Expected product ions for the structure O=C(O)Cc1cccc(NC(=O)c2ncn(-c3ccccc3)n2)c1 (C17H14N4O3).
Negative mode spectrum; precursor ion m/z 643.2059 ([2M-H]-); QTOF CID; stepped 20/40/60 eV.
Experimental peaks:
(321.097, 999)
(277.112, 279)
(117.047, 144)
Collision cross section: 227.5
